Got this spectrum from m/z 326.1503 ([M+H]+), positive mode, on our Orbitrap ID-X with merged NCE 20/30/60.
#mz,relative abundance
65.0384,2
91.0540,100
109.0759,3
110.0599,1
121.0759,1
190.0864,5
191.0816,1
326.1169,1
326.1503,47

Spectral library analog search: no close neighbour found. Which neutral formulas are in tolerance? C11H19N9OS (-0.9 ppm), C18H19N3O3 (+1.2 ppm), C11H25ClN5O2P (-1.3 ppm), C15H20FN3O4 (-2.3 ppm), C14H23F3NO2P (+3.6 ppm); 18 CHNOPSFCl formulas within 5 ppm. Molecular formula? C18H19N3O3. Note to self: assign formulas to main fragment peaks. 190.0864 C11H12NO2+, 91.0540 C7H7+. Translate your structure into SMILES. O=C(NCc1ccccn1)C1COCC(=O)N1Cc1ccccc1.
